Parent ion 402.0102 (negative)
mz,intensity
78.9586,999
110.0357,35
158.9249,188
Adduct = [M-H]-
Neutral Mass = 403.0182
Formula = C9H15N3O11P2
Fragments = 158.9249 HO6P2-; 110.0357 C4H4N3O-; 78.9586 O3P-
Class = Pyrimidine nucleotides / Pyrimidine ribonucleotides
Np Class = Carbohydrates / Nucleosides
Smiles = Nc1ccn(C2OC(COP(=O)(O)OP(=O)(O)O)C(O)C2O)c(=O)n1
Name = Cytidine 5'-diphosphate
Reported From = Homo sapiens
Instrument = Orbitrap ID-X
Collision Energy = NCE 60%
